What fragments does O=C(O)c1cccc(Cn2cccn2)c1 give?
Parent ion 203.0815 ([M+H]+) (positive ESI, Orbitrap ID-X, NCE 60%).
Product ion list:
Intense at m/z 79.0538 / 95.0487 / 107.0487 / 135.0437.
Moderate at m/z 53.0383 / 65.0382 / 77.0382 / 89.0382 / 91.0538 / 105.0443 / 117.0331.
Faint at m/z 51.0227 / 117.0569.
